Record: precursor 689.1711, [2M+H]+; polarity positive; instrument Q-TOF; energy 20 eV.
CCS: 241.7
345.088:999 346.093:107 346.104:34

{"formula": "C15H15F3N2O2S"}
